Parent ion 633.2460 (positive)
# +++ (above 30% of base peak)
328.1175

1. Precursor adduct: [2M+Na]+
2. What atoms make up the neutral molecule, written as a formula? C17H15N5O
3. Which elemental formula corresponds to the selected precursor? C34H30N10NaO2+
4. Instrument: Bruker timsTOF Pro 2
5. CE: 20/40/60 eV combined
6. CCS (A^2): 255.2
